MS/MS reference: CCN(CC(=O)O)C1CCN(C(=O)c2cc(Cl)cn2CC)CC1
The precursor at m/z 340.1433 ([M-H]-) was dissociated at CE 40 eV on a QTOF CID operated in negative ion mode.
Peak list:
Ion m/z	rel. int.
99.995	100.0
268.118	12.1
110.061	9.9
269.128	2.5
340.139	2.1
Ion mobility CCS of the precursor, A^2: 193.2
